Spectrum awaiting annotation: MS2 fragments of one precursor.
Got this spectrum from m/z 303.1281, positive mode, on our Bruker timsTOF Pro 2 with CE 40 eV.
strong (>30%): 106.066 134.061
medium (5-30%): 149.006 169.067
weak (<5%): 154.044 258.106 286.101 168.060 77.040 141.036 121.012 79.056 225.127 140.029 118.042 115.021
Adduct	[M+H]+
Formula	C15H18N4OS
Smiles	NC(=O)c1ccc(CSc2nnc3n2CCCCC3)cc1
